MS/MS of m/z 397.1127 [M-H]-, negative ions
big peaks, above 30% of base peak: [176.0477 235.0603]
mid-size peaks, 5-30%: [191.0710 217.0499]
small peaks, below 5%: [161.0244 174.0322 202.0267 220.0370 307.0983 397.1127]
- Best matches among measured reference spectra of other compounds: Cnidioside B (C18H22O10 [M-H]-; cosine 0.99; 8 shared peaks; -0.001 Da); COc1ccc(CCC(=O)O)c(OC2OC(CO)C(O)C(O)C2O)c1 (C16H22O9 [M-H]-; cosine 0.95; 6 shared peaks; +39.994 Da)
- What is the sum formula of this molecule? C18H22O10
- Identify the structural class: Carbohydrates and carbohydrate conjugates
- Which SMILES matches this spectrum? COc1cc2occc2c(OC2OC(CO)C(O)C(O)C2O)c1CCC(=O)O
- Name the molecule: 5-Benzofuranpropanoic acid, 4-(beta-D-glucopyranosyloxy)-6-methoxy-
- Which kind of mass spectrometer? Orbitrap ID-X
- CE: NCE 20/30/60 merged
